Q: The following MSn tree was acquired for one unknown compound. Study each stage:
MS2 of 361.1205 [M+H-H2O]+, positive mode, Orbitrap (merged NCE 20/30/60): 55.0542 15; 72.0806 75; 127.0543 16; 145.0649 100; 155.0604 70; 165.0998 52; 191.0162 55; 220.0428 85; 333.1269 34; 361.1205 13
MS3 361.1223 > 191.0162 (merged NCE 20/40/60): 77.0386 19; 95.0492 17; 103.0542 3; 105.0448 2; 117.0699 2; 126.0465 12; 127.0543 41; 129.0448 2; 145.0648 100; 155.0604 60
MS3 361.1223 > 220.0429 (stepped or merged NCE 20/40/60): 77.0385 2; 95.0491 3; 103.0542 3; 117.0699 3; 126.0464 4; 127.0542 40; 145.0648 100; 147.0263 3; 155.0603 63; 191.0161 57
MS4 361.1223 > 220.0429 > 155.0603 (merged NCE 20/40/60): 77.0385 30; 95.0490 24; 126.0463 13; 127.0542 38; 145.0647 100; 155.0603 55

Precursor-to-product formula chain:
C18H21N2O4S+ -(C8H14N2O2)-> C10H7O2S+
C18H21N2O4S+ -(C7H11NO2)-> C11H10NO2S+
Chemical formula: C18H22N2O5S
Candidate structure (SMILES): CC(C)(CNC(=O)CCNS(=O)(=O)c1ccc2ccccc2c1)C(=O)O
